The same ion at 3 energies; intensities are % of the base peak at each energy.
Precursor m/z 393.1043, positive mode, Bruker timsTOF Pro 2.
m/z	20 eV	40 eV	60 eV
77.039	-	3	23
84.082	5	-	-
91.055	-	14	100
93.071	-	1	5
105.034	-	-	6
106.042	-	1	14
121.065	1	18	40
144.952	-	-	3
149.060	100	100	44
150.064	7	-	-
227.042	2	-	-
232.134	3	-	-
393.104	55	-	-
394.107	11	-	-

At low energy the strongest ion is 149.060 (C9H9O2+), but at high energy 91.055 (C7H7+) outgrows it.
1. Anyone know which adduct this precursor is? [M+H]+
2. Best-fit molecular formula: C19H21ClN2O3S
3. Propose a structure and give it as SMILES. COc1cc(C(=O)N2CCC(C)(NC(=O)c3cc(Cl)cs3)C2)ccc1C
